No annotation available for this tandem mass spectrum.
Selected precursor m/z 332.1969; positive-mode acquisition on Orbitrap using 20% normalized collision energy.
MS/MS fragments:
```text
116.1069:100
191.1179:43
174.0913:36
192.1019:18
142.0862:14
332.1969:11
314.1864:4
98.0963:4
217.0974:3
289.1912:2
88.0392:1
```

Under [M+H]+, neutral M equals 332.1969 - 1.0073 = 331.1896 Da.
Within 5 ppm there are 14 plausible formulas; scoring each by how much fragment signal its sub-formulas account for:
C18H25N3O3 +0.1 ppm, 100%
C9H27FN7O3P -0.2 ppm, 94%
C11H22FN9O2 +4.8 ppm, 81%
C18H25N3O3 explains the most fragment signal, so it is taken as the formula (+0.1 ppm, 8 rings plus double bonds).
The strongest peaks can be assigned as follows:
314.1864 C18H24N3O2+, loss of water (H2O)
191.1179 C11H15N2O+, loss of C7H11NO2
174.0913 C11H12NO+, loss of C7H14N2O2
142.0862 C7H12NO2+, loss of C11H14N2O
116.1069 C6H14NO+, loss of C12H12N2O2
Candidate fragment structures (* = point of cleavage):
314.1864 *CC1CCCN(C(=O)NCc2cccc(N3CCCC3=O)c2)C1
191.1179 *NCc1cccc(N2CCCC2=O)c1
174.0913 *Cc1cccc(N2CCCC2=O)c1
142.0862 *C(=O)N1CCCC(CO)C1
All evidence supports C18H25N3O3 with the connectivity O=C(NCc1cccc(N2CCCC2=O)c1)N1CCCC(CO)C1.
